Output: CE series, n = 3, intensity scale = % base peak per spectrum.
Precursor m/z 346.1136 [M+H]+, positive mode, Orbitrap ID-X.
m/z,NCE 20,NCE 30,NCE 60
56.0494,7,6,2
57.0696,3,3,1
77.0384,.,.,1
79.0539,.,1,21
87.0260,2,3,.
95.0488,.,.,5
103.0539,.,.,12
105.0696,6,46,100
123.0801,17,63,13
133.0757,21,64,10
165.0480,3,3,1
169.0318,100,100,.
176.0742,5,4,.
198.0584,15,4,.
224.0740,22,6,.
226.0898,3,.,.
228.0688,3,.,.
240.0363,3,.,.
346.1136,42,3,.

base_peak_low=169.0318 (C8H9O2S+); base_peak_high=105.0696 (C8H9+)
Question: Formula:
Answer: C15H23NO4S2
Question: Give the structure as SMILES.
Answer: Cc1ccc(C)c(S(=O)(=O)N2CC(S(=O)(=O)CC(C)C)C2)c1
